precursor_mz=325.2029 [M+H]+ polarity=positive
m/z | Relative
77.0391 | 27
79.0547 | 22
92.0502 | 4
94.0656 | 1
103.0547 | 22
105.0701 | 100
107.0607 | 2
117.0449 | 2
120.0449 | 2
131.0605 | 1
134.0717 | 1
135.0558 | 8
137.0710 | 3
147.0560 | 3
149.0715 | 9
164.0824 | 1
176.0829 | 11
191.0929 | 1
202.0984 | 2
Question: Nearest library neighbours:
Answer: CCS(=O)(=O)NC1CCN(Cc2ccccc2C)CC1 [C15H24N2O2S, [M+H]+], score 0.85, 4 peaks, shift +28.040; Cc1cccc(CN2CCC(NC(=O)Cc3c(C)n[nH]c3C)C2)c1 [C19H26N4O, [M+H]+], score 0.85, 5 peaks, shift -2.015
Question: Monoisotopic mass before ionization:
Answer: 324.1950
Question: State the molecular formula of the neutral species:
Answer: C19H24N4O
Question: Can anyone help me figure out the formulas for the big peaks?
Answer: 176.0829 C9H10N3O+, 105.0701 C8H9+, 103.0547 C8H7+, 79.0547 C6H7+, 77.0391 C6H5+
Question: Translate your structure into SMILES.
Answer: CCN(Cc1nc(N)c2c(C)c(C)oc2n1)Cc1ccccc1C
Question: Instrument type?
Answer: Bruker timsTOF Pro 2
Question: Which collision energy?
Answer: 60 eV
Question: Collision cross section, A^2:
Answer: 179.5
